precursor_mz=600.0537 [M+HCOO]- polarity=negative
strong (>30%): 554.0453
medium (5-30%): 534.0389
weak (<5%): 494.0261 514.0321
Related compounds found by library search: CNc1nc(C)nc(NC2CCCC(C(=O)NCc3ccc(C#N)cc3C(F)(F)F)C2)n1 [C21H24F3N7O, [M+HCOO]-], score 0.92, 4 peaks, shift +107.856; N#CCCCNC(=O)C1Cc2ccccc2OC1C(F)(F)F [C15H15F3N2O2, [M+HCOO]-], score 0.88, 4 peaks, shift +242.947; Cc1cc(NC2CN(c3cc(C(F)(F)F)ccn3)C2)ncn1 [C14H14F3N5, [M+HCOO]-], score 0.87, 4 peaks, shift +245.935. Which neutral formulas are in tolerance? C20H27ClNO9PS2 (+0.3 ppm), C22H17Cl2F6N3O3 (+0.7 ppm), C26H15Cl2N9S (+1.2 ppm), C18H19ClF5NO11 (-2.1 ppm), C22H10F4N9O3P (-4.6 ppm); 357 CHNOPSFCl formulas within 5 ppm. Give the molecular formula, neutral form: C22H17Cl2F6N3O3. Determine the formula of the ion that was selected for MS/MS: C23H18Cl2F6N3O5-. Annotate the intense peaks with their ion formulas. 554.0453 C22H16Cl2F6N3O3-. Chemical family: Benzenoids > Benzene and substituted derivatives > Benzoic acids and derivatives. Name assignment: Fluralaner. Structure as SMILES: Cc1cc(C2=NOC(c3cc(Cl)cc(Cl)c3)(C(F)(F)F)C2)ccc1C(=O)NCC(=O)NCC(F)(F)F. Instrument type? Orbitrap ID-X. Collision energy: 20% (normalized).
